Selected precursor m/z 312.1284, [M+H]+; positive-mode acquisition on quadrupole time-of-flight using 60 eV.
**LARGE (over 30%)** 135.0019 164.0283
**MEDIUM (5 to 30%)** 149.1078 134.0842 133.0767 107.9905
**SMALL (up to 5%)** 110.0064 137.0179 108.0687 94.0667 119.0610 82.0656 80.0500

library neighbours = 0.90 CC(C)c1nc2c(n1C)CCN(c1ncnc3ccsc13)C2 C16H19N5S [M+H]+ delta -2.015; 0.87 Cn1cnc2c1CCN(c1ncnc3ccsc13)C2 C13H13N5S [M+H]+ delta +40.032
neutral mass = 311.1205
candidate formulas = C16H17N5S (+2.1 ppm), C15H22ClN3S (-3.8 ppm), C10H19F2N5O2S (-5.2 ppm); 36 CHNOPSFCl formulas within 10 ppm
formula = C16H17N5S
fragments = 164.0283 C7H6N3S+; 149.1078 C9H13N2+; 135.0019 C6H3N2S+; 134.0842 C8H10N2+; 133.0767 C8H9N2+
smiles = Cn1c(C2CC2)nc2c1CCN(c1ncnc3ccsc13)C2
